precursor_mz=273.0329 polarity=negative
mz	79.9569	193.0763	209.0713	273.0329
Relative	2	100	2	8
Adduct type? [M-H]-
Monoisotopic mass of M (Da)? 274.0412
Possible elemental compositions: C8H11ClN6OS (-0.7 ppm), C16H6F4 (-1.4 ppm), C14H11O4P (+2.5 ppm), C13H10N2O3S (-3.8 ppm), C7H15ClN2O5S (+4.2 ppm); 22 CHNOPSFCl formulas within 5 ppm
Which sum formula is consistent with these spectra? C13H10N2O3S
Key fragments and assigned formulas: 193.0763 C13H9N2-
What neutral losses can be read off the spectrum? O3S (sulfur trioxide) to 193.0763
Assign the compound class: Benzimidazoles / Phenylbenzimidazoles
What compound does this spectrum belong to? Ensulizole
Deduced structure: O=S(=O)(O)c1ccc2nc(-c3ccccc3)[nH]c2c1
MS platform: Orbitrap ID-X
Collision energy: NCE 45
